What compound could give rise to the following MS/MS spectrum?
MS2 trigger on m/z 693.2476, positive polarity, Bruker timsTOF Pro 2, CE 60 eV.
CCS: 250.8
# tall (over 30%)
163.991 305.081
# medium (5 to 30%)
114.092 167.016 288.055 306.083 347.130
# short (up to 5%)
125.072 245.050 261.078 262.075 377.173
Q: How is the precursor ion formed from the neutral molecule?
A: [2M+H]+
Q: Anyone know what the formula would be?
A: C17H19ClN4O2
Q: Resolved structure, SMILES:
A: CC(C)N1C(=O)NC2CN(C(=O)c3cc(C#N)ccc3Cl)CCC21
Q: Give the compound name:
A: 3-[(3aR,7aS)-2-oxo-1-(propan-2-yl)-octahydro-1H-imidazo[4,5-c]pyridine-5-carbonyl]-4-chlorobenzonitrile
